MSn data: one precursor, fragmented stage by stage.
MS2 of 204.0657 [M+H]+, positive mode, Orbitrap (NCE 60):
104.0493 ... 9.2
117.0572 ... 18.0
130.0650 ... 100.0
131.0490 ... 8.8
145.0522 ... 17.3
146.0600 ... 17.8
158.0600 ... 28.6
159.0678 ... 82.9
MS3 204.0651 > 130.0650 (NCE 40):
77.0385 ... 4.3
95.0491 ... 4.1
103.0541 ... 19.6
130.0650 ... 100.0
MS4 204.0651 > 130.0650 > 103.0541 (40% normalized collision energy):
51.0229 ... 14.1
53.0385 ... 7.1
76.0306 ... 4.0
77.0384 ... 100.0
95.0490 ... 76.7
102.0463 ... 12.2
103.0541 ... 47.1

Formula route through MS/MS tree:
C11H10NO3+ -(C2H2O3)-> C9H8N+ -(CHN)-> C8H7+
What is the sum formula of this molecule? C11H9NO3
Compound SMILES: O=C(O)Cn1ccc(=O)c2ccccc21
